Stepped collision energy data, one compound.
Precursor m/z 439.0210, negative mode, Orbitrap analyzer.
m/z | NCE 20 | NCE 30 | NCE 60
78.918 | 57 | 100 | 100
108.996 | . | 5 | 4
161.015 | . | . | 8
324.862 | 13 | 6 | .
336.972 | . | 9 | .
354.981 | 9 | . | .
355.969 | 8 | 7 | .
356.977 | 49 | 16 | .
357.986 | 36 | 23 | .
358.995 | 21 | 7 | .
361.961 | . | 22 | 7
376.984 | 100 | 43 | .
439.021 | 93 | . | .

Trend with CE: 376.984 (C15H8BrF2N4O-) dominant early, 78.918 (Br-) dominant late.
ADDUCT	[M-H]-
FRAGMENTS	376.984 C15H8BrF2N4O-, 358.995 C15H9BrFN4O-, 78.918 Br-
FORMULA	C17H15BrF2N4O3
CLASS	Benzenoids > Benzene and substituted derivatives > Benzoic acids and derivatives
SMILES	Cn1cnc2c(F)c(Nc3ccc(Br)cc3F)c(C(=O)NOCCO)cc21
NAME	Binimetinib
